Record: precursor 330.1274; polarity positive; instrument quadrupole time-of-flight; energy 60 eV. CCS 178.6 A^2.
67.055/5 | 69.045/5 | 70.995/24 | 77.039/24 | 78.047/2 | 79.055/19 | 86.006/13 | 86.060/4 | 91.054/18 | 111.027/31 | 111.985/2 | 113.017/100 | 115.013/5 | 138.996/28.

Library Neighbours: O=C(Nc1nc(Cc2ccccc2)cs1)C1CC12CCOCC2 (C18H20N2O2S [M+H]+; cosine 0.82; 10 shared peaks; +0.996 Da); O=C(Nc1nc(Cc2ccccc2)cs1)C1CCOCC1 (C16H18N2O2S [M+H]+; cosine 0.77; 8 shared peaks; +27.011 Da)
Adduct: [M+H]+
Formula: C17H19N3O2S
Smiles: O=C(Nc1nc(Cc2ccccc2)cs1)NC1C=CC(CO)C1
